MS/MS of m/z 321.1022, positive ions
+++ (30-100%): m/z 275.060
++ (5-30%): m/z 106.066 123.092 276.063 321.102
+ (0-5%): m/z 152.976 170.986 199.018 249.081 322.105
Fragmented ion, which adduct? [M+H]+. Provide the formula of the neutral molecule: C14H16N4O3S. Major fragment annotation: 275.060 C12H11N4O2S+; 199.018 C7H7N2O3S+; 170.986 C5H3N2O3S+; 123.092 C7H11N2+; 106.066 C7H8N+. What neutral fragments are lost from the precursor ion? C2H6O (ethanol) to 275.060. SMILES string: CCOC(=O)Nc1scnc1C(=O)NCCc1cccnc1. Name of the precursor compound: ethyl N-(4-{[2-(pyridin-3-yl)ethyl]carbamoyl}-1,3-thiazol-5-yl)carbamate. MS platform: Bruker timsTOF Pro 2. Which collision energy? 20 eV. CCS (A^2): 169.4.
